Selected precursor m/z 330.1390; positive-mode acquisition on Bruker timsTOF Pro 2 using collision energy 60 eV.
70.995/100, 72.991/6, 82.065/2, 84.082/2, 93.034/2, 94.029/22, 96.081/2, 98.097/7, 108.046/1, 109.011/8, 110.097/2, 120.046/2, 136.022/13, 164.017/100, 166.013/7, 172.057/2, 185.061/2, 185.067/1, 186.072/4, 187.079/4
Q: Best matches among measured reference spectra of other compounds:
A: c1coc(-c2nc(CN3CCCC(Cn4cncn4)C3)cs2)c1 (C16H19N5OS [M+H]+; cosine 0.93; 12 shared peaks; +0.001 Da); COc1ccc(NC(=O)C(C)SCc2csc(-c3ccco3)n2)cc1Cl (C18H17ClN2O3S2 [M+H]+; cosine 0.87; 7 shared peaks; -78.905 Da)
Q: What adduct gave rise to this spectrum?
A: [M+H]+
Q: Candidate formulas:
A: C16H19N5OS (+2.1 ppm), C13H17F2N5O3 (+5.4 ppm), C11H25FN3O3PS (-6.4 ppm), C9H24N5O4PS (+9.3 ppm); 45 CHNOPSFCl formulas within 10 ppm
Q: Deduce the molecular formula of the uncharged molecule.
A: C16H19N5OS
Q: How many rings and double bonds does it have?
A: 10
Q: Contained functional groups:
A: tertiary amine, piperidine, furan, thiazole
Q: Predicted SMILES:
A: c1coc(-c2nc(CN3CCCCC3Cn3cncn3)cs2)c1
